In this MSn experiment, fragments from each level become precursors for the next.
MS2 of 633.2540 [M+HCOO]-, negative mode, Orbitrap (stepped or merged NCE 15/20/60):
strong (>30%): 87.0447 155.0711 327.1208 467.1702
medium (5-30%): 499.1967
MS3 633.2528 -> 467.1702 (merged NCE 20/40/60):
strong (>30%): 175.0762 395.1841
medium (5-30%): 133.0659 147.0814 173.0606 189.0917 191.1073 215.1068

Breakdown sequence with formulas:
C32H41O13- -(C6H14O5)-> C26H27O8-
- Based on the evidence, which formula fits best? C31H40O11
- Pathway/superclass/class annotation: Terpenoids > Triterpenoids
- SMILES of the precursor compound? COC(=O)C(O)C1C(C)(C)C(OC(=O)C(C)C)C2(O)C(=O)C1(C)C1CCC3(C)C(c4ccoc4)OC(=O)CC3C13OC23
- Main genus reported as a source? Swietenia
